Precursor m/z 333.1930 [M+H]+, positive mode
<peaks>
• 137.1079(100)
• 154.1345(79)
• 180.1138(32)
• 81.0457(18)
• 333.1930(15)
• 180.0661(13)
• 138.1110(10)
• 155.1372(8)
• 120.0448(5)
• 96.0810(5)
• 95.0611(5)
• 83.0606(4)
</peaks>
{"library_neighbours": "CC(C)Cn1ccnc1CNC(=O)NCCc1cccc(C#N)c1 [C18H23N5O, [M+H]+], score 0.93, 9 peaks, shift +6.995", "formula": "C17H24N4O3", "precursor_ion": "C17H25N4O3+", "smiles": "COC(=O)c1c(C)[nH]c(C(=O)NCc2nccn2CC(C)C)c1C", "instrument": "Bruker timsTOF Pro 2", "collision_energy": "stepped 20/40/60 eV", "ccs": "186.9"}
